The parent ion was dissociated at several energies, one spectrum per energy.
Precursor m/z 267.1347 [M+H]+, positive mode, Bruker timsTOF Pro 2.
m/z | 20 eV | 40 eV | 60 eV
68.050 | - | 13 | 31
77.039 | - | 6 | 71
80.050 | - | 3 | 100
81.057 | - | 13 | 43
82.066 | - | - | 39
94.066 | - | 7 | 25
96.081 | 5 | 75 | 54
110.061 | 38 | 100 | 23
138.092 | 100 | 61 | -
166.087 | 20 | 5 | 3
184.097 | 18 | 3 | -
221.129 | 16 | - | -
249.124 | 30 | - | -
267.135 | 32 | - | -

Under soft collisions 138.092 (C8H12NO+) leads; under hard collisions 80.050 (C5H6N+) leads.
Peak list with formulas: 249.124 C13H17N2O3+, 221.129 C12H17N2O2+, 166.087 C9H12NO2+, 138.092 C8H12NO+, 110.061 C6H8NO+, 96.081 C6H10N+, 94.066 C6H8N+, 82.066 C5H8N+
Suggest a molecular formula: C13H18N2O4
Structure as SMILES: Cc1noc(C)c1CC(C)C(=O)NC1(C(=O)O)CC1
